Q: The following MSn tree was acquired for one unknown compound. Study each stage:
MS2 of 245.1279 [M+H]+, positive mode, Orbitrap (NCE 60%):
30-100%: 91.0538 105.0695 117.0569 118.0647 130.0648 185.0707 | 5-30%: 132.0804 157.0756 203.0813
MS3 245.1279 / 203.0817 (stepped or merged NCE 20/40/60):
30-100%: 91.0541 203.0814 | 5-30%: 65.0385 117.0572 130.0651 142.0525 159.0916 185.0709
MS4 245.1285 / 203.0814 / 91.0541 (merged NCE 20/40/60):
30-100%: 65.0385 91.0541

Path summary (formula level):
C14H17N2O2+, minus C3H6 gives C11H11N2O2+, minus C4H4N2O2 gives C7H7+
1. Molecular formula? C14H16N2O2
2. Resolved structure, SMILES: Cc1ccccc1-n1ncc(C(=O)O)c1C(C)C
